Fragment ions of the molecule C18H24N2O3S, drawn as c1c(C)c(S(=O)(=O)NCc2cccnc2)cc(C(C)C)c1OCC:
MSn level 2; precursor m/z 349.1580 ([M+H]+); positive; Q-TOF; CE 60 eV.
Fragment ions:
# m/z, I(rel)
79.0426, 58
80.0497, 31
91.0545, 6
92.0498, 5
93.0576, 4
107.0609, 100
119.0857, 4
135.0811, 5
CCS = 190.9
